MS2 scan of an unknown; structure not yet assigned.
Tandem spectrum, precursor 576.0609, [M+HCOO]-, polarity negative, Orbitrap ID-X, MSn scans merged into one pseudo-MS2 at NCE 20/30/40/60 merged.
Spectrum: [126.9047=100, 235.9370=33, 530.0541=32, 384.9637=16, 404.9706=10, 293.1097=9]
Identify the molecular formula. C21H21F3IN3O2. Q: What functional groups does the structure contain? amide, alcohol, secondary amine, aniline nitrogen, benzene ring, piperidine, aryl fluoride. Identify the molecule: Cobimetinib. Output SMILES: N1CCCCC1C1(O)CN(C(=O)c2ccc(F)c(F)c2Nc2ccc(I)cc2F)C1.
